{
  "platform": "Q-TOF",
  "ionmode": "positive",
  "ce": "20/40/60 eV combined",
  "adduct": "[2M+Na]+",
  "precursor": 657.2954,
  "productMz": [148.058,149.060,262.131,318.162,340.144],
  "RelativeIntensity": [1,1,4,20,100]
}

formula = C17H20FN3O2
smiles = N(C(=O)Cc1c[nH]c2ccc(F)cc12)C1CCN(C(=O)CC)C1
